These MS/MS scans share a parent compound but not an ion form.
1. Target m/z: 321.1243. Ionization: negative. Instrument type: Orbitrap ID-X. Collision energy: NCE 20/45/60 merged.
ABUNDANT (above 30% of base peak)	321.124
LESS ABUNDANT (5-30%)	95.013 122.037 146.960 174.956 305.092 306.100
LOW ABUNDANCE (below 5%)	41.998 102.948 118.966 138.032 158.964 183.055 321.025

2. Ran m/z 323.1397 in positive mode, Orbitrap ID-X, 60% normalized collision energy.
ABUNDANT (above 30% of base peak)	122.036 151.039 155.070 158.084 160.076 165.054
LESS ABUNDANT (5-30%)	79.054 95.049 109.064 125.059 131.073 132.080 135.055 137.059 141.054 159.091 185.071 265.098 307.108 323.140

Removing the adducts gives 322.1316 from 321.1243 as [M-H]-; 322.1324 from 323.1397 as [M+H]+.
Question: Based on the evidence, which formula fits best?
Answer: C19H18N2O3
Question: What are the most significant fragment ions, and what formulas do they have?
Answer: from the [M-H]- precursor, 306.100 C18H14N2O3-, 305.092 C18H13N2O3-, 183.055 C11H7N2O-, 122.037 C7H6O2-, 41.998 CNO-
Question: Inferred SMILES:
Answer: COc1cc(OC)cc(C(=O)Nc2cccc3nc(C)ccc23)c1
